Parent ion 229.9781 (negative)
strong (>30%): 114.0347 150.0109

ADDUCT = [M+Cl]-
NEUTRAL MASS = 195.0087
FORMULA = C9H6ClNO2
FRAGMENTS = 150.0109 C8H5ClN-, 114.0347 C8H4N-
CLASS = Indoles and derivatives
GROUPS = carboxylic acid, benzene ring, indole, aryl chloride
SMILES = O=C(O)c1cc2cc(Cl)ccc2[nH]1
NAME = 5-Chloroindole-2-carboxylic acid
INSTRUMENT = Orbitrap ID-X
COLLISION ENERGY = NCE 60
